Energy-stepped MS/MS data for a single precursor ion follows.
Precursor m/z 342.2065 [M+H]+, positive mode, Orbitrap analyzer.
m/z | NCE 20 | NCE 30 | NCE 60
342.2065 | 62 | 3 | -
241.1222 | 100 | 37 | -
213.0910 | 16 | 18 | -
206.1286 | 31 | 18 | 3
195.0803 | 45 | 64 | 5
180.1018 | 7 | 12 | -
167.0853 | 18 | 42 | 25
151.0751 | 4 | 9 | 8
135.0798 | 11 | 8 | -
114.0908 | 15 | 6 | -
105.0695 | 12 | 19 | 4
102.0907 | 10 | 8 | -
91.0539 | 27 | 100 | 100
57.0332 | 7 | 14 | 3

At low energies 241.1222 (C16H17O2+) dominates the spectrum; 91.0539 (C7H7+) does so at high energies.
1. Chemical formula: C21H27NO3
2. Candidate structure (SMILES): CCOc1cccc(CNCC2CCCO2)c1OCc1ccccc1
